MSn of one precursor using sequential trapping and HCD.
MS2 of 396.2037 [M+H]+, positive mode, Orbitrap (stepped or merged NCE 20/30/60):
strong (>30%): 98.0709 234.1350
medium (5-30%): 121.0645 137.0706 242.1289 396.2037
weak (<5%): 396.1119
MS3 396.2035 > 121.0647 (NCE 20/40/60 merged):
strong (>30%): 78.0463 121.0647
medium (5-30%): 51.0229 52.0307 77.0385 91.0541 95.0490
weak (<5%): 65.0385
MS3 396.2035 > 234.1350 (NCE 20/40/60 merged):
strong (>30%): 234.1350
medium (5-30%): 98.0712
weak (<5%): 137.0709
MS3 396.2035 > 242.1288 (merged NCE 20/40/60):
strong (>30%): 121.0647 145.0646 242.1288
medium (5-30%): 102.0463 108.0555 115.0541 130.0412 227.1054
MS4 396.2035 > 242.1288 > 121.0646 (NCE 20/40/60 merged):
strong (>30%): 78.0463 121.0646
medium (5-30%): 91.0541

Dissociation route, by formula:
C21H26N5O3+ -(C13H17N5O2)-> C8H9O+
C21H26N5O3+ -(C10H10O2)-> C11H16N5O+
C21H26N5O3+ -(C7H10N2O2)-> C14H16N3O+ -(C6H7N3)-> C8H9O+
Formula	C21H25N5O3
Smiles	CCCc1cc(=O)nc(-n2nc(C)cc2NC(=O)CCc2ccc(OC)cc2)[nH]1
